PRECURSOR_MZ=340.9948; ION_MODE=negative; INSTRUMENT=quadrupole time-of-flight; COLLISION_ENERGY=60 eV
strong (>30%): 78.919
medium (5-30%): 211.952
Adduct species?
[M-H]-
Uncharged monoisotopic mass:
342.0015
What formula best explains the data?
C13H12BrFN2O3
Annotation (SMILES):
CCC(NC(=O)c1cc2c(F)c(Br)ccc2[nH]1)C(=O)O
